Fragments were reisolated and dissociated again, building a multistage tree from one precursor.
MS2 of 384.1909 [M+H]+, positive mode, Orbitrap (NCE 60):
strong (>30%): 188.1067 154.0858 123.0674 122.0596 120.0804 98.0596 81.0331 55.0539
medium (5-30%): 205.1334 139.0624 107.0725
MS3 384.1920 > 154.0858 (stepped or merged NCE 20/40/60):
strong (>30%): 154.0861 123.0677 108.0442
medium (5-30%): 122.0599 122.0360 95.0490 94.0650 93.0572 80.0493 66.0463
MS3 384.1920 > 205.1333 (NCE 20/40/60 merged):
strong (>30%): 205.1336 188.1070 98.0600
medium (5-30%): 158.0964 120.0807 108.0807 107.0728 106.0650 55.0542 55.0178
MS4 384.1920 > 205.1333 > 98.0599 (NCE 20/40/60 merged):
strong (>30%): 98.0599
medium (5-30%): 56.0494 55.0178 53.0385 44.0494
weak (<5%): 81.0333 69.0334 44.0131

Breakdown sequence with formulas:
C21H26N3O4+ -(C13H14N2O2)-> C8H12NO2+
C21H26N3O4+ -(C9H9NO3)-> C12H17N2O+ -(C7H9N)-> C5H8NO+
{"formula": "C21H25N3O4", "smiles": "COc1ccc(NC(=O)NCC2CC(=O)N(c3ccc(C)cc3)C2)cc1OC"}
